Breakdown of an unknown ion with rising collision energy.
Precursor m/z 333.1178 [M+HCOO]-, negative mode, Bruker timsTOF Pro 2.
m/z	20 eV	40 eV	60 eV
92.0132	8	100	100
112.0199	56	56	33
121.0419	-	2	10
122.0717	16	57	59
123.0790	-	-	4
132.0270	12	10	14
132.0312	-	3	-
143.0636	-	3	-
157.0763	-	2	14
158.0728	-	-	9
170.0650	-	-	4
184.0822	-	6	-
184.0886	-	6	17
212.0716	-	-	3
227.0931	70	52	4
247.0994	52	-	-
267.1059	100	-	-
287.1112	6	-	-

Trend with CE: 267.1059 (C12H13F2N4O-) dominant early, 92.0132 (C5H2NO-) dominant late.
Provide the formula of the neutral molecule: C12H15F3N4O
Proposed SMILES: Cc1cc(N2CC(C(N)=O)C(C(F)(F)F)C2)nc(C)n1
